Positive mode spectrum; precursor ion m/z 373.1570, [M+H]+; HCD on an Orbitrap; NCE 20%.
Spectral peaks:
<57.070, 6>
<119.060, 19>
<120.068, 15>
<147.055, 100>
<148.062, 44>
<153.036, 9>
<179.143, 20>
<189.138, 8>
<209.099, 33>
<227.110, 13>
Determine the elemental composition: C20H24N2O3S
Best-matching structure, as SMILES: Cc1cc(C(C)(C)C)cc(C)c1S(=O)(=O)N1CC(=O)Nc2ccccc21
